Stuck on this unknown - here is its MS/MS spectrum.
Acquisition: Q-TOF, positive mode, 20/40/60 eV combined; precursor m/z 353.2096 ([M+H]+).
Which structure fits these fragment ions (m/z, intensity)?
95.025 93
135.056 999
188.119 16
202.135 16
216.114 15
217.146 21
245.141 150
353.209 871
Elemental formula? C19H24N6O
Candidate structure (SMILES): O=C(c1cnn(C2CC2)c1)N1CC(c2nc(C3CC3)n[nH]2)C(C2CC2)C1
